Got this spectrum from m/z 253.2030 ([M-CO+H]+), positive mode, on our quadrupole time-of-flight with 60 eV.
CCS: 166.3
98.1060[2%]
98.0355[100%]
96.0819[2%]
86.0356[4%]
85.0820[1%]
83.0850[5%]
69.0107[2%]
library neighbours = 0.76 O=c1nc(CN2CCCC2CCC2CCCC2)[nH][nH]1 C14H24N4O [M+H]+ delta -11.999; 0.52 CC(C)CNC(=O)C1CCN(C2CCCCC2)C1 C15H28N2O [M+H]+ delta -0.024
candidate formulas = C11H25FN4O3 (-1.5 ppm), C14H24N4O2 (+2.5 ppm), C9H25ClN8 (+5.6 ppm); 7 CHNOPSFCl formulas within 10 ppm
formula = C14H24N4O2
fragments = 98.0355 C3H4N3O+; 83.0850 C6H11+
smiles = OCc1cn(C2CCCN(CCC3CCCO3)C2)nn1
